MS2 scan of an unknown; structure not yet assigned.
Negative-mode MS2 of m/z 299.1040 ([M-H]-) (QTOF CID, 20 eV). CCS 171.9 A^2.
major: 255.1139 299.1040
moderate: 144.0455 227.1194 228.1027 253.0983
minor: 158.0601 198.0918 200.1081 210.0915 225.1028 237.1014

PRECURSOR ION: C16H15N2O4-
FRAGMENTS: 255.1139 C15H15N2O2-; 253.0983 C15H13N2O2-; 228.1027 C14H14NO2-; 227.1194 C14H15N2O-; 144.0455 C9H6NO-
NEUTRAL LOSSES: CO2 (carbon dioxide) to 255.1139, CH2O2 (formic acid (or H2O + CO)) to 253.0983
FORMULA: C16H16N2O4
RDBE: 10
SMILES: O=C(O)C1CCCCN1C(=O)c1cccc(-c2cnco2)c1
NAME: 1-[3-(1,3-oxazol-5-yl)benzoyl]piperidine-2-carboxylic acid
